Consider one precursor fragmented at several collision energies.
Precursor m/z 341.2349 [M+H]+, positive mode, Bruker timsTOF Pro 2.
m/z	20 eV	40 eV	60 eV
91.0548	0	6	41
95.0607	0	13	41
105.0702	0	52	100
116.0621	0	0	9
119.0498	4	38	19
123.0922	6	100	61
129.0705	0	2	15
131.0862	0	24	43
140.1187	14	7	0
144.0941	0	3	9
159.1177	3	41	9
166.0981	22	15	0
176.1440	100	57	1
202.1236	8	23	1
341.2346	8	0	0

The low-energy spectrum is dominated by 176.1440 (C12H18N+), the high-energy spectrum by 105.0702 (C8H9+).
- Fragment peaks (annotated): 202.1236 C13H16NO+, 176.1440 C12H18N+, 166.0981 C8H12N3O+, 159.1177 C12H15+, 140.1187 C7H14N3+, 131.0862 C10H11+, 129.0705 C10H9+, 123.0922 C7H11N2+
- Composition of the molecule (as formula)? C20H28N4O
- Structural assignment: Cc1ccc(C2CCCCN2C(=O)NC(C)Cc2cc(C)[nH]n2)cc1
